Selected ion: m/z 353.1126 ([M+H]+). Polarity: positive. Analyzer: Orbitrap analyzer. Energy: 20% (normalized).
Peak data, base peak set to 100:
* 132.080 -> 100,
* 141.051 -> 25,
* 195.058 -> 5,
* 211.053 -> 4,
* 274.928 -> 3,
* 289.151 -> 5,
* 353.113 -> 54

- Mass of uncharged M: 352.1057
- Which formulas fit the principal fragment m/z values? 211.053 C9H11N2O2S+, 195.058 C9H11N2OS+, 141.051 C8H7F2+, 132.080 C9H10N+
- Which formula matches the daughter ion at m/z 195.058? C9H11N2OS+
- Best-fit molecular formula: C17H18F2N2O2S
- double_bond_equivalents: 9
- Proposed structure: O=S(=O)(Cc1ccc(C(F)F)cc1)NCC1(c2ccccn2)CC1
